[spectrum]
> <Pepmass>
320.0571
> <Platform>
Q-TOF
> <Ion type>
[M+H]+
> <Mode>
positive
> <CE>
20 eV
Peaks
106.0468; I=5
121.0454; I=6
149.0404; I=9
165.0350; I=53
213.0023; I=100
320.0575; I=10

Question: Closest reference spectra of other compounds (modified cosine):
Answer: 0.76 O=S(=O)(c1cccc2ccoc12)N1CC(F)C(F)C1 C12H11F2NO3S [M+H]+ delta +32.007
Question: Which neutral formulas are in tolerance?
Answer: C13H12F3NO3S (+2.6 ppm), C8H8ClF2N9O (-3.2 ppm), C8H15FNO9P (+9.3 ppm); 69 CHNOPSFCl formulas within 10 ppm
Question: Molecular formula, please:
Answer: C13H12F3NO3S
Question: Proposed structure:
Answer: C1C(F)C(F)CN1S(=O)(=O)c1oc2ccc(F)cc2c1C
